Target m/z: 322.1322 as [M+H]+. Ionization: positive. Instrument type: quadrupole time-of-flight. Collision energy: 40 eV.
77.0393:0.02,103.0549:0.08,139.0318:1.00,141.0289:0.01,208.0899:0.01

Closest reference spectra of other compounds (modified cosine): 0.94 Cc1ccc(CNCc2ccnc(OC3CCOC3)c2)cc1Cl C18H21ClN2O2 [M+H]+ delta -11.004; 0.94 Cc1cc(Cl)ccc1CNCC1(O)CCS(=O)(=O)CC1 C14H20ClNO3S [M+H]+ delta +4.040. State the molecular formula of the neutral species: C16H20ClN3O2. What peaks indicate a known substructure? 77.0393 = phenyl. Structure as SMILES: C1(O)CN(Cc2c(C)cccc2Cl)CC1Oc1cnn(C)c1. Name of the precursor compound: (3R,4R)-1-[(2-chloro-6-methylphenyl)methyl]-4-[(1-methyl-1H-pyrazol-4-yl)oxy]pyrrolidin-3-ol.
